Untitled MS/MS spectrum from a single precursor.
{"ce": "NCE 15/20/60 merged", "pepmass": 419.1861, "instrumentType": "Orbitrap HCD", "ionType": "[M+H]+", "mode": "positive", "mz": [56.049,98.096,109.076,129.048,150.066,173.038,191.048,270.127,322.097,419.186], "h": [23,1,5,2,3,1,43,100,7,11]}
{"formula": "C19H26N6O3S", "smiles": "CCn1cc(S(=O)(=O)N2CCC(COc3ccc4nc(C)cn4n3)CC2)nc1C"}
